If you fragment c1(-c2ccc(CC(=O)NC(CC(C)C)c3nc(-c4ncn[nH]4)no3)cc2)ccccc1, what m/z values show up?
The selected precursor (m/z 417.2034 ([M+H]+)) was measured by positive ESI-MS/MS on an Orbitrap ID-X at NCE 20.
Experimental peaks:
[86.096] 100
[167.086] 5
[206.104] 3
[223.130] 32
